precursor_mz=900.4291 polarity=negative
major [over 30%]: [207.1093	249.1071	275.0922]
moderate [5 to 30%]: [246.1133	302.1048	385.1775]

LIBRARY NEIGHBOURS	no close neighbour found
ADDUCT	[M+HCOO]-
FORMULA	C46H52BF2N11O3
FRAGMENTS	302.1048 C17H12N5O-
GROUPS	amide, tertiary amine, benzene ring, piperidine, piperazine, pyrazole, pyrimidine
SMILES	Cc1cc(C)n2c1C=C1C=CC(CCC(=O)NCCN3CCN(CC=CC(=O)N4CCCC(n5nc(-c6ccc(Oc7ccccc7)cc6)c6c(N)ncnc65)C4)CC3)=[N+]1[B-]2(F)F
INSTRUMENT	Orbitrap ID-X
COLLISION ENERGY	NCE 60
